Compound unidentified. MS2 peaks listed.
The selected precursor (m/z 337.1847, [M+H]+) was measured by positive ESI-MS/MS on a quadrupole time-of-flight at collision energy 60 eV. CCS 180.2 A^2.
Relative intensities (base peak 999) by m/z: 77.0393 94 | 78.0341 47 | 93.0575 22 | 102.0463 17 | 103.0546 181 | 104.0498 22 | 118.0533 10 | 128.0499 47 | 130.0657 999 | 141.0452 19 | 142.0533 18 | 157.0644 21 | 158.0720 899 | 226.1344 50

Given [M+H]+, one obtains M = 337.1847 - 1.0073 = 336.1774 Da.
Taking C17H22F2N4O from the 29 candidates at 10 ppm (+3.7 ppm error, RDBE 8).
How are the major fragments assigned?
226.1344 C14H16N3+, loss of C3H7F2NO
130.0657 C9H8N+, loss of C8H15F2N3O
128.0499 C9H6N+, loss of C8H17F2N3O
78.0341 C5H4N+, loss of C12H19F2N3O
77.0393 C3H6FO+, loss of C14H17FN4
Cleavage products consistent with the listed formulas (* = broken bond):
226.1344 *Cc1cn(C2CCCC2)nc1-c1ccccn1
78.0341 *c1ccccn1
Solution: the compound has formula C17H22F2N4O and SMILES C(F)(F)(CO)CNCc1cn(C2CCCC2)nc1-c1ccccn1.
